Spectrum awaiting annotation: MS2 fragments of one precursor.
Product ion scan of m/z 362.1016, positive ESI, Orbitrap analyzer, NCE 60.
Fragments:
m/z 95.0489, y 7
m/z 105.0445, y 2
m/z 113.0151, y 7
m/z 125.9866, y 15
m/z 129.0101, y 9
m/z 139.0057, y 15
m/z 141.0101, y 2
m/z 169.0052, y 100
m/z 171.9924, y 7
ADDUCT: [M+H]+
NEUTRAL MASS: 361.0942
FORMULA: C16H16ClN5O3
RDBE: 11
SMILES: c1cc(-c2nnc(NC(=O)c3cc(Cl)ccc3OC)o2)n(C(C)C)n1
